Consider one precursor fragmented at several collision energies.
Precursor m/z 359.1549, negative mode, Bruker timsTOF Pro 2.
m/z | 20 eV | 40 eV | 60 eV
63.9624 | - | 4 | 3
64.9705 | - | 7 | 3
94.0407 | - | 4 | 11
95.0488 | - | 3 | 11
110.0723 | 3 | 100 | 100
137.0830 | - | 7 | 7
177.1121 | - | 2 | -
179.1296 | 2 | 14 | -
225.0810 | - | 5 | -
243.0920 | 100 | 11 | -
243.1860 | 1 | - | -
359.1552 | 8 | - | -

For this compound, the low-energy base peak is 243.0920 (C9H15N4O2S-) and the high-energy base peak is 110.0723 (C5H8N3-).
Adduct: [M-H]-
Fragments: 243.0920 C9H15N4O2S-, 179.1296 C9H15N4-, 110.0723 C5H8N3-, 94.0407 C4H4N3-
Formula: C18H24N4O2S
Name: N-[2-(propan-2-yl)-5H,6H,7H,8H-[1,2,4]triazolo[1,5-a]pyridin-8-yl]-2,3-dihydro-1H-indene-2-sulfonamide
Smiles: C1c2ccccc2CC1S(=O)(=O)NC1CCCn2nc(C(C)C)nc21
